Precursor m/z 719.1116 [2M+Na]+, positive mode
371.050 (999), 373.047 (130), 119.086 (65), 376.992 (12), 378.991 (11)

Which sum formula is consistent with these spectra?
C16H16N2O3S2
What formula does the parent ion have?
C32H32N4NaO6S4+
Structure, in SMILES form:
Cc1cc(C)cc(CS(=O)(=O)Cc2noc(-c3ccsc3)n2)c1
Which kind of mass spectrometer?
Bruker timsTOF Pro 2
Collision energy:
stepped 20/40/60 eV
CCS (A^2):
254.7
